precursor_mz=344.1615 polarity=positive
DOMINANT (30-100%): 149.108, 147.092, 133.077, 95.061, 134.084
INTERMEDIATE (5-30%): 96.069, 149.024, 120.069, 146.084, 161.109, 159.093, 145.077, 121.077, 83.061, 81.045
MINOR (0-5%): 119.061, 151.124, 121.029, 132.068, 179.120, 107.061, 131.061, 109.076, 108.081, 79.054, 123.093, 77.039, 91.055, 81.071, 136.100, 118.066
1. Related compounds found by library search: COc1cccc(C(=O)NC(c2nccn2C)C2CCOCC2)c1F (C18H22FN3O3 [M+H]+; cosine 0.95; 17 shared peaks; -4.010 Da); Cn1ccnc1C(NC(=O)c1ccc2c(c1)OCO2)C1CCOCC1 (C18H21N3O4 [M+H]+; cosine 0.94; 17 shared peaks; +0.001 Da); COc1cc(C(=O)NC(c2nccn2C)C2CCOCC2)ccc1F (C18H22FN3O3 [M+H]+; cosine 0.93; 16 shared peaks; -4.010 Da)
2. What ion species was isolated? [M+H]+
3. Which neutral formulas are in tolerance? C12H27Cl2N5O2 (+0.1 ppm), C16H26NO5P (-1.9 ppm), C18H21N3O4 (+3.0 ppm), C15H23ClFN5O (-9.6 ppm); 50 CHNOPSFCl formulas within 10 ppm
4. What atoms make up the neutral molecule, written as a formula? C18H21N3O4
5. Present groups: amide; benzene ring; imidazole
6. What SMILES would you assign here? Cn1ccnc1C(NC(=O)c1cccc2c1OCO2)C1CCOCC1
7. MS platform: Bruker timsTOF Pro 2
8. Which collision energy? 60 eV
9. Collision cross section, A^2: 183.3
